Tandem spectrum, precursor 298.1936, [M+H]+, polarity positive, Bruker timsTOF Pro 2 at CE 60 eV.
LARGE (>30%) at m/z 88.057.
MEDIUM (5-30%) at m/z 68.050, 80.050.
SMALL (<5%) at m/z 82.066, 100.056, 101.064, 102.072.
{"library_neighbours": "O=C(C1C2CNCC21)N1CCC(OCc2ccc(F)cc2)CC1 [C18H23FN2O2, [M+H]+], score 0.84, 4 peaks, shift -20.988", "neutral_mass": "297.1853", "formula": "C15H24FN3O2", "fragments": "88.057 C4H7FN+; 68.050 C4H6N+", "groups": "amide; tertiary amine; pyrrolidine", "smiles": "NC(=O)C1CC(F)CN1CC(=O)N(C1CCCC1)C1CC1"}
